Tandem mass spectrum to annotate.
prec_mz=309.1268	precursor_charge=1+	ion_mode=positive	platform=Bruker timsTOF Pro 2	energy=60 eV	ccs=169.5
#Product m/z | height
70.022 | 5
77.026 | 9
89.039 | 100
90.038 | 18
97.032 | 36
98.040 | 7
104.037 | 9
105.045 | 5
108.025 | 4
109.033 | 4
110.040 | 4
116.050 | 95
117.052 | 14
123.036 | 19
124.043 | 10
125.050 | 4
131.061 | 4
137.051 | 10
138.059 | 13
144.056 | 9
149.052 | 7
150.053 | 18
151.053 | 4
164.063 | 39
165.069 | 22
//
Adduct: [M+H]+
Formula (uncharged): C16H13FN6
Elucidated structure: Cc1nnnn1-c1cc(NCc2cccc(C#N)c2)ccc1F
